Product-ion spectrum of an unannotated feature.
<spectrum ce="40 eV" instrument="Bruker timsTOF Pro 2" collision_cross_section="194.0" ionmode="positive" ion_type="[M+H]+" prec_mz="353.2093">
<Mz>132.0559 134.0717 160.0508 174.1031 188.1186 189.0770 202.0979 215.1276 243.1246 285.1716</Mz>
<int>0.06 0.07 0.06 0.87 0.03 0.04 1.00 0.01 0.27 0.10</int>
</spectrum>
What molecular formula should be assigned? C19H24N6O. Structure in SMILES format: Cc1cc(C(=O)N2CCCC(n3ccnc3)C2)c2cnn(C(C)C)c2n1. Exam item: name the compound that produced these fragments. 3-(1H-imidazol-1-yl)-1-[6-methyl-1-(propan-2-yl)-1H-pyrazolo[3,4-b]pyridine-4-carbonyl]piperidine.
